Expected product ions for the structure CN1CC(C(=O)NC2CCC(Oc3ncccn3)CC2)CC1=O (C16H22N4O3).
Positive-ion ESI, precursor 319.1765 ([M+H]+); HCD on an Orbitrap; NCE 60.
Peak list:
44.0493,798
56.0492,28
70.0647,32
72.0439,34
79.0538,170
81.0694,999
97.0392,281
98.0596,245
98.0960,103
100.0388,628
143.0812,93
175.0389,65
180.1018,303
223.1444,41
